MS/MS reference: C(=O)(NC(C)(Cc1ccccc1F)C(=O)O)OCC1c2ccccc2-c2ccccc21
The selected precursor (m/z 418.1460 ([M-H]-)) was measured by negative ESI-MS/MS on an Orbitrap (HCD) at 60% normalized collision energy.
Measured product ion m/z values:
|| mz || abundance || ion ||
|| 41.9980 || 135 || CNO- ||
|| 86.0240 || 93 || C3H4NO2- ||
|| 109.0452 || 999 || C7H6F- ||
|| 130.0654 || 87 || C9H8N- ||
|| 133.0651 || 113 || C9H9O- ||
|| 158.0601 || 134 || C10H8NO- ||
|| 159.0442 || 355 || C10H7O2- ||
|| 176.0708 || 246 || C10H10NO2- ||
